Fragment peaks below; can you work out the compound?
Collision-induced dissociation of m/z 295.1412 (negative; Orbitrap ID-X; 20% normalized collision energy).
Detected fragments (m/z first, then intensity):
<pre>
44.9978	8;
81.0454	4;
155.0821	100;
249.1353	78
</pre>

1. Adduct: [M+HCOO]-
2. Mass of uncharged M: 250.1430
3. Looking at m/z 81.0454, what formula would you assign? C4H5N2-
4. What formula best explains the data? C12H18N4O2
5. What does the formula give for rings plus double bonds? 6
6. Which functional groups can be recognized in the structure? amide; secondary amine; pyrrolidine; imidazole
7. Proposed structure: Cc1[nH]cnc1CNC(=O)C12CNCC1COC2
